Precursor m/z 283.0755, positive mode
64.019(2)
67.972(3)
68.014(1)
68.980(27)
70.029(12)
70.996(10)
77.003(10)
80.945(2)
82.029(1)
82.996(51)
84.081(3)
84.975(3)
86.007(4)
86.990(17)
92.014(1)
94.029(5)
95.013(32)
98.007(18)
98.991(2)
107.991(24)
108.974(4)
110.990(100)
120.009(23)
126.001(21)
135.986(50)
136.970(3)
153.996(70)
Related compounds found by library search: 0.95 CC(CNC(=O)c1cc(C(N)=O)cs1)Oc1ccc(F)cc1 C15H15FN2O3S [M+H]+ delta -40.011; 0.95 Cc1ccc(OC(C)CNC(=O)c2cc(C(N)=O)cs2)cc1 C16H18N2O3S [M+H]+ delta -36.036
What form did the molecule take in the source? [M+H]+
Neutral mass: 282.0674
From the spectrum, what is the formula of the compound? C12H14N2O4S
Determine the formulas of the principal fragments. 153.996 C6H4NO2S+; 135.986 C6H2NOS+; 126.001 C5H4NOS+; 110.990 C5H3OS+; 107.991 C5H2NS+; 98.007 C4H4NS+; 95.013 C5H3O2+; 82.996 C4H3S+
Precursor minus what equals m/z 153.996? C6H11NO2
Structure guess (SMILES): NC(=O)c1csc(C(=O)N2CCCC(C(=O)O)C2)c1
Instrument: Bruker timsTOF Pro 2
Energy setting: 60 eV
Collision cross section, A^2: 163.6
